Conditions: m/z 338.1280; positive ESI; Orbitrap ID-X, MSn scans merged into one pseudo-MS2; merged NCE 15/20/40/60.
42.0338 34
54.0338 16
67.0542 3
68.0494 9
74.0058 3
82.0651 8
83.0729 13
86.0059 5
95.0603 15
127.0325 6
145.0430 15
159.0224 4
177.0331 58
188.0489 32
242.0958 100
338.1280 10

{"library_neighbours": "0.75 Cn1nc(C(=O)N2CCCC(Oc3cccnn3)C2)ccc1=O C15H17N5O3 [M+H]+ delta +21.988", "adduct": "[M+H]+", "neutral_mass": "337.1209", "candidate_formulas": "C14H19N5O3S (-0.4 ppm), C13H21ClFN3O4 (+0.8 ppm), C9H20ClN9OS (+2.1 ppm), C16H20ClF4N (-3.9 ppm); 29 CHNOPSFCl formulas within 5 ppm", "formula": "C14H19N5O3S", "fragments": "242.0958 C10H16N3O2S+, 188.0489 C6H10N3O2S+, 95.0603 C5H7N2+, 83.0729 C5H9N+, 82.0651 C5H8N+, 68.0494 C4H6N+, 54.0338 C3H4N+, 42.0338 C2H4N+", "smiles": "Cc1nc(S(=O)(=O)N2CCCC(Oc3ncccn3)C2)cn1C"}
